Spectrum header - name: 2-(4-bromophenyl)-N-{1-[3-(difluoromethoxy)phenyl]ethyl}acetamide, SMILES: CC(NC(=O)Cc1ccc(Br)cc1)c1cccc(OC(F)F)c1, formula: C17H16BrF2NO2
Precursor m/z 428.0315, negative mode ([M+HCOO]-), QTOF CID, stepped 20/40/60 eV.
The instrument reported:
78.919 | 67 = Br-,
168.966 | 48 = C7H6Br-,
382.026 | 100 = C17H15BrF2NO2-,
383.038 | 3
CCS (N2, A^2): 187.2
